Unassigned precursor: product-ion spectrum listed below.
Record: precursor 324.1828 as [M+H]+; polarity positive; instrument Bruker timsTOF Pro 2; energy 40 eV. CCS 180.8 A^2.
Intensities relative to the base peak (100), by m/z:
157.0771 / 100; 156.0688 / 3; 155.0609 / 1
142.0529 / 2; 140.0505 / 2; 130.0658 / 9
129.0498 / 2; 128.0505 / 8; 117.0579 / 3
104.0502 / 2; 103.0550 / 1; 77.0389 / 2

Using [M+H]+, the arithmetic 324.1828 - 1.0073 gives 323.1755 Da for M.
At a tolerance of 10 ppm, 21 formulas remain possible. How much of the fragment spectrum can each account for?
C15H22FN5O2 -0.7 ppm, 97%
C16H26N3O2P -2.3 ppm, 97%
C18H21N5O +2.8 ppm, 99%
Equal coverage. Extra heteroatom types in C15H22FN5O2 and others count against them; C18H21N5O stands (+2.8 ppm, RDBE 11).
Subformula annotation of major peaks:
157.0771 C10H9N2+, loss of C8H13N3O
156.0688 C10H8N2+, loss of C8H14N3O
128.0505 C9H6N+, loss of C9H16N4O
ID: c1ccc(-n2cc(Cn3nccc3NC3CCCOC3)cn2)cc1  FORMULA: C18H21N5O
